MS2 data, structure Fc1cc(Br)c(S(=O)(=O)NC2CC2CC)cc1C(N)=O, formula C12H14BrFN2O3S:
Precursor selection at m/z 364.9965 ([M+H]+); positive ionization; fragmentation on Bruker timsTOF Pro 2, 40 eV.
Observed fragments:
84.082(22) = C5H10N+, 109.034(468), 137.027(42), 138.036(30) = C7H5FNO+, 160.940(74),
170.924(66) = C6HBrF+, 172.939(27) = C6H3BrF+, 187.952(91) = C6H4BrFN+, 198.921(299), 215.947(1000),
243.910(28), 262.881(360) = C7HBrFO3S+, 263.914(141) = C7H4BrFNO2S+, 279.909(187) = C7H4BrFNO3S+
